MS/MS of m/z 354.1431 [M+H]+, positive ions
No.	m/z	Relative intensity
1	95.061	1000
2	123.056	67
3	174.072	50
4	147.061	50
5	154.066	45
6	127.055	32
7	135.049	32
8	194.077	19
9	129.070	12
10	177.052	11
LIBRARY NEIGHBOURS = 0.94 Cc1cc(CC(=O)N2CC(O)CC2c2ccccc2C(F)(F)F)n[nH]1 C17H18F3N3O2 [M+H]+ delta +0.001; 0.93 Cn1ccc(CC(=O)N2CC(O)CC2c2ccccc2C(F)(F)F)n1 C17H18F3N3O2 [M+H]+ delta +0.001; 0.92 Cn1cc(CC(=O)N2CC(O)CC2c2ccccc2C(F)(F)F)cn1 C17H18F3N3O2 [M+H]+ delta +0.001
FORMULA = C17H18F3N3O2
PRECURSOR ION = C17H19F3N3O2+
SMILES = Cc1[nH]cnc1CC(=O)N1CC(O)CC1c1ccccc1C(F)(F)F
INSTRUMENT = Bruker timsTOF Pro 2
COLLISION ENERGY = 60 eV
CCS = 176.7
